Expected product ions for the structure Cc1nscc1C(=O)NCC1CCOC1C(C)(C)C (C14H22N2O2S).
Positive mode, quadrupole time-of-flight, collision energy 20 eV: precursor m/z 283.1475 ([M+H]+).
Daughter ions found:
81.0702 | 0.03; 97.1012 | 0.06; 123.1171 | 0.14; 126.0011 | 1.00; 140.1439 | 0.06
141.1288 | 0.05; 143.0280 | 0.27; 155.0277 | 0.32; 265.1374 | 0.03; 283.1480 | 0.18
